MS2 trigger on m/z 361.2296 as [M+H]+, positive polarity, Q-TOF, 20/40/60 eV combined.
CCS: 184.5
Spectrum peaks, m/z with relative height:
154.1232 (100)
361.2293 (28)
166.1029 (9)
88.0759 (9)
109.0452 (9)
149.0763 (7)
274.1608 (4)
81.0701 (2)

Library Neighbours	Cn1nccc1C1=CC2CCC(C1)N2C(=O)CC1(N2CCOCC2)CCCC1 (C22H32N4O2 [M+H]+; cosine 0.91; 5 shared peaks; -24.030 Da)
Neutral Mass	360.2213
Formula	C21H29FN2O2
Fragments	166.1029 C10H13FN+, 154.1232 C9H16NO+, 88.0759 C4H10NO+
Smiles	O=C(CC1(N2CCOCC2)CCCC1)NCC1(c2cccc(F)c2)CC1
